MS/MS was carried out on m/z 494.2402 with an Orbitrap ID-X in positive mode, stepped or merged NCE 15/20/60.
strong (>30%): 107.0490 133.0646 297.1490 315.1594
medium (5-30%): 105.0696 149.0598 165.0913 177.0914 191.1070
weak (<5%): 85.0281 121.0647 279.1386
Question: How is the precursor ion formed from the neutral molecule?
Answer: [M+NH4]+
Question: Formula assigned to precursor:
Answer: C25H36NO9+
Question: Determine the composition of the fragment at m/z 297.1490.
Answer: C19H21O3+
Question: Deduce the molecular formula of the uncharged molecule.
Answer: C25H32O9
Question: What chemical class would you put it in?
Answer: Diarylheptanoids / Linear diarylheptanoids
Question: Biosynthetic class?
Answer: Shikimates and Phenylpropanoids > Diarylheptanoids > Linear diarylheptanoids
Question: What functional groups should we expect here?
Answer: ketone, phenol, alcohol, glycoside, benzene ring
Question: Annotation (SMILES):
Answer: O=C(CCc1ccc(O)cc1)CC(CCc1ccc(O)cc1)OC1OC(CO)C(O)C(O)C1O
Question: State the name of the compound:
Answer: 1,7-bis(4-hydroxyphenyl)-5-[(2R,3R,4S,5S,6R)-3,4,5-trihydroxy-6-(hydroxymethyl)oxan-2-yl]oxyheptan-3-one
Question: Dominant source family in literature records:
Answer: Betulaceae
